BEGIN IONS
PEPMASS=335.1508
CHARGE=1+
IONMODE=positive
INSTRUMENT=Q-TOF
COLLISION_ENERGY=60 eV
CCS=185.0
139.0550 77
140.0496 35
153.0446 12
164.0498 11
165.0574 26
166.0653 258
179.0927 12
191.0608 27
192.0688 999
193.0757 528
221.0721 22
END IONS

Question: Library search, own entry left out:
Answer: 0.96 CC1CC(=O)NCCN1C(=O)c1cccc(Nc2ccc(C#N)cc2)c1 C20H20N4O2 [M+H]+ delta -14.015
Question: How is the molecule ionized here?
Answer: [M+H]+
Question: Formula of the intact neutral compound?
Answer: C19H18N4O2
Question: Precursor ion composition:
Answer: C19H19N4O2+
Question: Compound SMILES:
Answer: N1CCN(C(=O)c2cccc(Nc3ccc(C#N)cc3)c2)C(C)C1=O
